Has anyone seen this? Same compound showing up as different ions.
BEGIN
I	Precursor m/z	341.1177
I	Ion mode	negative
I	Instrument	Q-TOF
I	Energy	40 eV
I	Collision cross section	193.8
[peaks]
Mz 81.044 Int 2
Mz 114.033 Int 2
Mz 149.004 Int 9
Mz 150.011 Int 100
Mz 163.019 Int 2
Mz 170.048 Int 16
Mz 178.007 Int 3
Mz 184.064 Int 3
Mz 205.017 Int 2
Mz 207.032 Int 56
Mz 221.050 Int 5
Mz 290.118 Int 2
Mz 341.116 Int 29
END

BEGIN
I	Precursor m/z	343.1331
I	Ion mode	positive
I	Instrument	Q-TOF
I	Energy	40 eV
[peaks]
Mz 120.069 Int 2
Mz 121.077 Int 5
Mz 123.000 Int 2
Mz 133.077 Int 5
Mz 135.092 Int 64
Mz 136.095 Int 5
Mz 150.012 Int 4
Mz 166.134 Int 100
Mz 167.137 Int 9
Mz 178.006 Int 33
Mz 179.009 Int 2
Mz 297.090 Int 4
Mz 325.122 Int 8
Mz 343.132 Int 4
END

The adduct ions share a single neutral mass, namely 342.1250 from 341.1177 as [M-H]-, 342.1258 from 343.1331 as [M+H]+.
Formula	C18H19ClN4O
Fragments	from the [M+H]+ precursor, 325.122 C18H18ClN4+; 178.006 C9H5ClNO+; 166.134 C9H16N3+; 135.092 C8H11N2+; 121.077 C7H9N2+
Smiles	n12ccnc1CC(CN(C)C(=O)c1cc3ccc(Cl)cc3[nH]1)CC2
